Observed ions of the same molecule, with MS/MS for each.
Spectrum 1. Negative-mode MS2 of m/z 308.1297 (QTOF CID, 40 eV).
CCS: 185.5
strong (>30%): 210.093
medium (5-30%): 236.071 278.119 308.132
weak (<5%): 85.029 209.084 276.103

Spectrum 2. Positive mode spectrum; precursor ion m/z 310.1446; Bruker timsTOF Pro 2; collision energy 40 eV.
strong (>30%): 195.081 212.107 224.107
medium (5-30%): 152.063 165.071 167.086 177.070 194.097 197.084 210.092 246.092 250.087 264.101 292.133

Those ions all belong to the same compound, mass 309.1370 from 308.1297 as [M-H]-; 309.1373 from 310.1446 as [M+H]+.
Q: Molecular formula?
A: C19H19NO3
Q: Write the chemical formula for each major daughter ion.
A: from the [M-H]- precursor, 278.119 C18H16NO2-; 236.071 C15H10NO2-; 210.093 C14H12NO-; 85.029 C4H5O2-
Q: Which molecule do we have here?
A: N-[3-(2,3-dihydro-1-benzofuran-5-yl)phenyl]oxolane-3-carboxamide
Q: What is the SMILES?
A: c1c(-c2cccc(NC(=O)C3CCOC3)c2)ccc2c1CCO2
